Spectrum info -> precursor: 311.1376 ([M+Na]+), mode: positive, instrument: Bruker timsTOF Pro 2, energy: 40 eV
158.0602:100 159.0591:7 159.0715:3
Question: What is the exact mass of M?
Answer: 288.1474
Question: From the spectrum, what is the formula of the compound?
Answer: C16H20N2O3
Question: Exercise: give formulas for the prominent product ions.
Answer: 158.0602 C10H8NO+
Question: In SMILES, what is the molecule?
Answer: c1ccc2c(C(=O)NC(CCCC)C(=O)O)cn(C)c2c1
